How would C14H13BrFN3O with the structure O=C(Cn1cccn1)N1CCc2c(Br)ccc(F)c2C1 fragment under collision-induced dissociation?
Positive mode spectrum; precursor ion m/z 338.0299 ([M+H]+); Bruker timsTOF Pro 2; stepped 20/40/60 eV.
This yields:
MINOR (up to 5%): 122.053 [C8H7F+] / 133.044 [C9H6F+] / 162.072 [C10H9FN+]
INTERMEDIATE (5 to 30%): 134.053 [C9H7F+] / 136.069 [C9H9F+] / 148.056 [C9H7FN+] / 149.063 [C9H8FN+] / 241.998 [C10H10BrFN+] / 269.993 [C11H10BrFNO+]
DOMINANT (over 30%): 81.045 [C4H5N2+] / 227.981 [C9H8BrFN+] / 229.984 / 338.029 [C14H14BrFN3O+]
CCS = 167.1
